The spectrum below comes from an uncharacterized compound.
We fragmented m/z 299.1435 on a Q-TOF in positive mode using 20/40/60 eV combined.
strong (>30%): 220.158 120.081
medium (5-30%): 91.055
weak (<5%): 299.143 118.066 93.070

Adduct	[M+H]+
Precursor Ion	C14H23N2O3S+
Fragments	220.158 C13H20N2O+, 120.081 C8H10N+, 91.055 C7H7+
Formula	C14H22N2O3S
Name	N,N-diethyl-2-[N-(2-methylphenyl)methanesulfonamido]acetamide
Smiles	CCN(CC)C(=O)CN(c1ccccc1C)S(C)(=O)=O
